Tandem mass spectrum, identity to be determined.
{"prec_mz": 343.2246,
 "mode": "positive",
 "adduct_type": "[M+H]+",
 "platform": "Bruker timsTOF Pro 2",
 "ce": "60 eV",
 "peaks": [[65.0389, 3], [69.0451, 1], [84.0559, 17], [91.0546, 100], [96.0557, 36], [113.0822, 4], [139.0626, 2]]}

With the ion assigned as [M+H]+, the free molecule has mass 343.2246 - 1.0073 = 342.2173.
Of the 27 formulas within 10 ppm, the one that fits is C18H26N6O (+1.5 ppm, RDBE 9).
Product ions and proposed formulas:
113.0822 C4H9N4+, loss of C14H18N2O
96.0557 C4H6N3+, loss of C14H21N3O
91.0546 C7H7+, loss of C11H20N6O; benzyl/tropylium
84.0559 C3H6N3+, loss of C15H21N3O
The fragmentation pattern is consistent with CC1CN(Cc2ccccc2)CCC1NC(=O)NCc1ncnn1C, formula C18H26N6O.
